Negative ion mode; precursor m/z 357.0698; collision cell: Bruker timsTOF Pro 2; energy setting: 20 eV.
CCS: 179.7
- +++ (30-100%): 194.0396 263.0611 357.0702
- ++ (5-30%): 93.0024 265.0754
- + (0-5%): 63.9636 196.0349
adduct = [M-H]-
formula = C13H18N4O4S2
smiles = c12sccc1nc(CN(C)C(=O)CN(C)S(=O)(=O)CC)[nH]c2=O
name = N-methyl-2-(N-methylethanesulfonamido)-N-({4-oxo-3H,4H-thieno[3,2-d]pyrimidin-2-yl}methyl)acetamide
